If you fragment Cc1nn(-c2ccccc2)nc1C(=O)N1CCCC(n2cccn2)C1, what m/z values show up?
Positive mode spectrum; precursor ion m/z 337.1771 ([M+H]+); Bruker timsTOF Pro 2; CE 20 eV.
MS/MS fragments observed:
84.081 23 C5H10N+
186.067 362 C10H8N3O+
215.094 54 C11H11N4O+
269.140 999 C15H17N4O+
337.178 726 C18H21N6O+
CCS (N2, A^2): 181.1
